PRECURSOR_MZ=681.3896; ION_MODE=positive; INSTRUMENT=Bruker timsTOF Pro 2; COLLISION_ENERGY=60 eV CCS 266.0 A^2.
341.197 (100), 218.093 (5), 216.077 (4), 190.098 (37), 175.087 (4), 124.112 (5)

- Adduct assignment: [2M+H]+
- What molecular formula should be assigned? C19H24N4O2
- State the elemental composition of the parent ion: C38H49N8O4+
- Main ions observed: 341.197 C19H25N4O2+; 218.093 C11H12N3O2+; 190.098 C10H12N3O+
- Molecular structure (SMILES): Cc1cc(=O)c(-c2noc(C34CCCCC3NCC4)n2)c2n1CCC2
